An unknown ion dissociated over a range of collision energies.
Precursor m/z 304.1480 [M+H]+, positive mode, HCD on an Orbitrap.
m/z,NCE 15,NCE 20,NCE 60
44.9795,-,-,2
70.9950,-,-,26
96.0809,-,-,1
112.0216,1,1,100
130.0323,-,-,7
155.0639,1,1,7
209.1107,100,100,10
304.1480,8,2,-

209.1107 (C11H17N2S+) rules the low-energy spectrum, and 112.0216 (C5H6NS+) rules the high-energy one.
- Can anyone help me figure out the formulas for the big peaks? 209.1107 C11H17N2S+, 112.0216 C5H6NS+
- Empirical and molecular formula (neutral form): C16H21N3OS
- Top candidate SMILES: Cc1nc(CN2CCCC(COc3ccncc3)C2)cs1
